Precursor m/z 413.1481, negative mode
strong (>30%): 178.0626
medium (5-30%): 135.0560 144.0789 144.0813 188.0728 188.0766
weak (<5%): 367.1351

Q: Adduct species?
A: [M+HCOO]-
Q: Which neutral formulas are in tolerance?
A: C19H20N4O4 (+3.9 ppm), C15H25FO9 (+4.4 ppm), C18H24O8 (+7.5 ppm), C20H21FN4S (+7.6 ppm); 84 CHNOPSFCl formulas within 10 ppm
Q: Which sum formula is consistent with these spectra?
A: C19H20N4O4
Q: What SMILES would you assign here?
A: Cc1cc(C)cc(C(=O)NCC(=O)Nc2cc(C(N)=O)cc(C(N)=O)c2)c1
Q: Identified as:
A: 5-{2-[(3,5-dimethylphenyl)formamido]acetamido}benzene-1,3-dicarboxamide
Q: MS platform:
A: Bruker timsTOF Pro 2
Q: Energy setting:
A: 40 eV
Q: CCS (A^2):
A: 203.4
